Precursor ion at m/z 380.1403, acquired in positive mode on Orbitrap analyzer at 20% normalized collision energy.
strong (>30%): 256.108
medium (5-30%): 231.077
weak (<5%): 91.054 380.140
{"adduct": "[M+H]+", "formula": "C21H18FN3O3", "smiles": "O=C(c1cnc(OCc2ccccc2)cn1)N1CCOc2cccc(F)c2C1"}
